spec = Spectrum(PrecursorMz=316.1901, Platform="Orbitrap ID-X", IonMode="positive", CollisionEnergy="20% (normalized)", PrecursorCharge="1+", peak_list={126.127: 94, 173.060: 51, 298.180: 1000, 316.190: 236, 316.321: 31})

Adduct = [M+H]+
Candidate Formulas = C19H25NO3 (-2.0 ppm), C11H27ClFN5O2 (-2.9 ppm), C12H25N7OS (-4.1 ppm); 11 CHNOPSFCl formulas within 5 ppm
Formula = C19H25NO3
Fragments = 298.180 C19H24NO2+, 173.060 C11H9O2+, 126.127 C8H16N+
Class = Phenylpropanoids and polyketides > Phenylpropanoic acids
Groups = carboxylic acid; amide; benzene ring; pyrrolidine
Smiles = c1cccc(CC(CC(=O)N2CC3CCCCC3C2)C(=O)O)c1
Name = Mitiglinide
